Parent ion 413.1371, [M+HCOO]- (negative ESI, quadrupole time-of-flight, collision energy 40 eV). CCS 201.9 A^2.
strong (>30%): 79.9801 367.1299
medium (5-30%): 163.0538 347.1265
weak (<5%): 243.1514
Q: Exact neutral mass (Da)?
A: 368.1381
Q: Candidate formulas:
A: C17H21FN2O6 (+1.4 ppm), C10H18F6N6O2 (-1.8 ppm), C15H23F3N2O3S (+2.0 ppm), C10H19ClF2N10O (-3.0 ppm), C13H22F6N2OS (+8.7 ppm); 102 CHNOPSFCl formulas within 10 ppm
Q: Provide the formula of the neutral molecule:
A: C15H23F3N2O3S
Q: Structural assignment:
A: FC(F)(F)C1C2CCC(CC2)C1C(=O)N1CCC(S(N)(=O)=O)CC1
